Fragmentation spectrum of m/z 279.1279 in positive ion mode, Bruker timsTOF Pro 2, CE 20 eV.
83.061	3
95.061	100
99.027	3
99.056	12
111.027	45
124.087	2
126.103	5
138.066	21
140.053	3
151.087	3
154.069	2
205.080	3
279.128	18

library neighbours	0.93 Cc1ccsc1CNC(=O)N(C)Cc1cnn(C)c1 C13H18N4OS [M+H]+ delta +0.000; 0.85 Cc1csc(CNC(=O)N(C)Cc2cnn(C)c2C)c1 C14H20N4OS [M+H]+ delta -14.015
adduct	[M+H]+
formula	C13H18N4OS
smiles	C(NC(=O)N(C)Cc1cnn(C)c1)c1ccc(C)s1
